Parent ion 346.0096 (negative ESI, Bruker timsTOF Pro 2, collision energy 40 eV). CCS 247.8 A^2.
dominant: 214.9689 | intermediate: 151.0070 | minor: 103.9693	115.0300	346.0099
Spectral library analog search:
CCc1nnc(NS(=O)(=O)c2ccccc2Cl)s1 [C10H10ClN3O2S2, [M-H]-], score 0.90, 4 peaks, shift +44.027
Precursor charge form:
[M-H]-
What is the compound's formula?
C12H14ClN3O3S2
Structural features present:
methoxy; sulfonamide; benzene ring; aryl chloride
Resolved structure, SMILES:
COC(C)(C)c1nsc(NS(=O)(=O)c2ccccc2Cl)n1
